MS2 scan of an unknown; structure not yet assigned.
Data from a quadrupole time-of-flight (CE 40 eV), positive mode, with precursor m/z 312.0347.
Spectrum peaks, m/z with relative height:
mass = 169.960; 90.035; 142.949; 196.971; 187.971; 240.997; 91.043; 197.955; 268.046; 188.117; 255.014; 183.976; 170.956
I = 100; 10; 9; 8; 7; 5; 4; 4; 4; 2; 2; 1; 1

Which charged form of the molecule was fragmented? [M+H]+
Deduce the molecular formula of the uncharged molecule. C12H14BrN3O2
Resolved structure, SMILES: O=C(c1nc(C)ccc1Br)N1CCN(C)C(=O)C1
What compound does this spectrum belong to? 4-(3-bromo-6-methylpyridine-2-carbonyl)-1-methylpiperazin-2-one
